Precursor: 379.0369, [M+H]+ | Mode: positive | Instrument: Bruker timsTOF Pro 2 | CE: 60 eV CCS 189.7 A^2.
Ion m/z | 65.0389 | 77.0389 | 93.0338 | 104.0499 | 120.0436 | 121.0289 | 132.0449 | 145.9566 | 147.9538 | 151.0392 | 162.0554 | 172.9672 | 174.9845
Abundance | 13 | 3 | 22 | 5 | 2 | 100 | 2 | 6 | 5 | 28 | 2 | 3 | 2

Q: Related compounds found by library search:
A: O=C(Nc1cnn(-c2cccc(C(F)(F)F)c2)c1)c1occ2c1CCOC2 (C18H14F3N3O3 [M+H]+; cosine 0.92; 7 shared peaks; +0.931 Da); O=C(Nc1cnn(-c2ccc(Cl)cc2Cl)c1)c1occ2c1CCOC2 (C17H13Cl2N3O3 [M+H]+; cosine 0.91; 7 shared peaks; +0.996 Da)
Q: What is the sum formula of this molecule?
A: C16H12Cl2N4O3
Q: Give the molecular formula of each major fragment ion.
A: 151.0392 C8H7O3+; 121.0289 C7H5O2+; 93.0338 C6H5O+
Q: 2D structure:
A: O=C(Nc1cnn(-c2ncc(Cl)cc2Cl)c1)c1occ2c1CCOC2
